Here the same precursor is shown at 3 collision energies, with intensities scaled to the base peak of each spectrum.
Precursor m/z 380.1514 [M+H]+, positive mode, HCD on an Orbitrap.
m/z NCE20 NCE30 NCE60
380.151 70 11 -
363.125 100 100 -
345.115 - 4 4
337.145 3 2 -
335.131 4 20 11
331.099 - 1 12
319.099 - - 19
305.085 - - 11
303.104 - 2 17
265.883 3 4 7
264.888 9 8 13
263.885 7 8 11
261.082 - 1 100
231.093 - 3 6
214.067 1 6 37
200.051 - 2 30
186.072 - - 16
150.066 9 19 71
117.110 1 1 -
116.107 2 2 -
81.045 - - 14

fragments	363.125 C20H16FN4O2+, 335.131 C19H16FN4O+, 331.099 C19H12FN4O+, 319.099 C18H12FN4O+, 303.104 C18H12FN4+, 214.067 C13H9FNO+, 200.051 C12H7FNO+, 186.072 C12H9FN+
formula	C20H18FN5O2
smiles	COc1cccc(-c2cc(F)ccc2C2Cc3nc(N)nc(C)c3C(=O)N2)n1
name	NVP-HSP990
